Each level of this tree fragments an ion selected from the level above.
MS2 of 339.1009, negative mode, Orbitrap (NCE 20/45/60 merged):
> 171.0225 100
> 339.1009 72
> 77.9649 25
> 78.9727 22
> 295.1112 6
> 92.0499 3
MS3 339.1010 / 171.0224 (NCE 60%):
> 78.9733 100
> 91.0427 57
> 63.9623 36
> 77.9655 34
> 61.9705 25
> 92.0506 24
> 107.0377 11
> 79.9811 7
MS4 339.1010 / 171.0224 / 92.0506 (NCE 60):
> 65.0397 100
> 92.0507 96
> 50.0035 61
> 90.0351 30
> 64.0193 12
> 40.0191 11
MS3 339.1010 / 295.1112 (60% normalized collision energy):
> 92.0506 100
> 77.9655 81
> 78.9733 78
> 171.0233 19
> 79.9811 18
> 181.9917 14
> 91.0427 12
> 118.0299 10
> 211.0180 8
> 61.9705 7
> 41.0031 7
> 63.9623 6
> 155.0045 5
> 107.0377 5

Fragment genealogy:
C15H19N2O5S-, minus C9H12O3 gives C6H7N2O2S-, minus HNO2S gives C6H6N-
C15H19N2O5S-, minus CO2 gives C14H19N2O3S-
The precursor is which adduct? [M-H]-. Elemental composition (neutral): C15H20N2O5S. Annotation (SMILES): CC1(C)CC(CCC(=O)Nc2ccc(S(N)(=O)=O)cc2)C(=O)O1. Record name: 3-(5,5-dimethyl-2-oxooxolan-3-yl)-N-(4-sulfamoylphenyl)propanamide.
